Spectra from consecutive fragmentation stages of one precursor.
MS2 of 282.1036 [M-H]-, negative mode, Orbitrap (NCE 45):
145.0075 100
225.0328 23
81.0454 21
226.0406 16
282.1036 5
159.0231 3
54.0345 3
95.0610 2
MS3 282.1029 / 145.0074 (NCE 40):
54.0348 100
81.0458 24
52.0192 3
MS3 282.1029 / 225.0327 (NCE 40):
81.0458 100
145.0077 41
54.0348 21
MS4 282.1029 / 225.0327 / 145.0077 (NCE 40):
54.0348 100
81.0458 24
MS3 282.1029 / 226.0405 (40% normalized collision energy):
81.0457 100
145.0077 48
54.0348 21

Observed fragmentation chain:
C11H16N5O2S-, minus C7H11N3 gives C4H5N2O2S-
C11H16N5O2S-, minus C4H9 gives C7H7N5O2S-, minus C3H2N3 gives C4H5N2O2S-
C11H16N5O2S-, minus C4H8 gives C7H8N5O2S-
1. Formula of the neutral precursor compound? C11H17N5O2S
2. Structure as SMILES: Cn1nccc1S(=O)(=O)Nc1cnn(C(C)(C)C)c1
